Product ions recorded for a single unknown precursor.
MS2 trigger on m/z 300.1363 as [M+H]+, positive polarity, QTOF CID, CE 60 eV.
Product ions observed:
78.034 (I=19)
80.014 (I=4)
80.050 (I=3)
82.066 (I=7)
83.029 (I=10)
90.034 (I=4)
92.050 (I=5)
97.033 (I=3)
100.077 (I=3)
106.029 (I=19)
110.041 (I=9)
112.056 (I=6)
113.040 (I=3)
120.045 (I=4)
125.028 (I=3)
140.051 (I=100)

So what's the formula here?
C13H18FN3O4
Structure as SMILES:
COc1ccnc(CNC(=O)N2CC(O)CC2CO)c1F
